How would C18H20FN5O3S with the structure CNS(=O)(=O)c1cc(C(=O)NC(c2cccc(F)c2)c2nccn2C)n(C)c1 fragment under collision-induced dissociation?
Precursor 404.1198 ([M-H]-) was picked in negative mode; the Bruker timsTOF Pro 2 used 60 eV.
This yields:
**+++ [>30%]** 80.050 [C5H6N-], 93.998 [CH4NO2S-], 100.019 [C7H2N-], 120.027 [C7H3FN-], 141.996 [C5H4NO2S-], 144.012 [C5H6NO2S-]
**++ [5-30%]** 63.963 [O2S-], 64.970 [HO2S-], 74.002 [C5N-], 78.035 [C5H4N-], 107.062 [C6H7N2-], 143.004, 173.038 [C6H9N2O2S-], 173.043
**+ [<5%]** 92.026, 92.989 [CH3NO2S-]
CCS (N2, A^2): 199.0
